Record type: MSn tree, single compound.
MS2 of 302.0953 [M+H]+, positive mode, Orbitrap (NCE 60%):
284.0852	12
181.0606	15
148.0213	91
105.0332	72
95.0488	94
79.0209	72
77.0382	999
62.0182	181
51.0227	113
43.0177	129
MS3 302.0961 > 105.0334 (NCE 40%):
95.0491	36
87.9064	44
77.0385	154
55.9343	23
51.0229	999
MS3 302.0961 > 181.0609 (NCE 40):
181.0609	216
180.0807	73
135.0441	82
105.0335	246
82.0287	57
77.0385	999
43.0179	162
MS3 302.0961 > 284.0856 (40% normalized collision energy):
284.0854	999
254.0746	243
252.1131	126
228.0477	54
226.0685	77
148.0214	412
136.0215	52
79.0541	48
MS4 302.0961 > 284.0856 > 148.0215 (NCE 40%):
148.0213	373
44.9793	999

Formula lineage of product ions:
C15H16N3O2S+ -(C8H11N3OS)-> C7H5O+
C15H16N3O2S+ -(H2O)-> C15H14N3OS+ -(C7H8N2O)-> C8H6NS+
FORMULA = C15H15N3O2S
NAME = N-[2-(methylsulfanyl)phenyl]-5H,7H,8H-pyrano[4,3-c]pyridazine-3-carboxamide
SMILES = CSc1ccccc1NC(=O)c1cc2c(nn1)CCOC2
